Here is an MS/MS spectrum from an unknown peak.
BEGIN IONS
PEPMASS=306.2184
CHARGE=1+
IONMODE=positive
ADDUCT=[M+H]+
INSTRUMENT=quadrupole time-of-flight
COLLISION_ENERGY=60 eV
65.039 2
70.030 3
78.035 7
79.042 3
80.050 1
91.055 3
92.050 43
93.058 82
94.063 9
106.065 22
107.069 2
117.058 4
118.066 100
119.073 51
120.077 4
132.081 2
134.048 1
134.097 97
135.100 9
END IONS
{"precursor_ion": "C17H28N3O2+", "fragments": "134.097 C9H12N+; 118.066 C8H8N+; 93.058 C6H7N+", "formula": "C17H27N3O2", "rdbe": "6", "smiles": "C(=O)(NC(c1ccccn1)C(C)C)N1CCOC(CCC)C1"}
